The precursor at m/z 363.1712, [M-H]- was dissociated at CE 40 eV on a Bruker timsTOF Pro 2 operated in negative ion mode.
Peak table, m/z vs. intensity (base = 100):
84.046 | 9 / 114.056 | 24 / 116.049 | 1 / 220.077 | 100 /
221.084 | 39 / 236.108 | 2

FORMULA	C22H24N2O3
GROUPS	amide, methoxy, benzene ring, indole
SMILES	COc1ccc(C(CNC(=O)C2CCOC2)c2c[nH]c3ccccc23)cc1
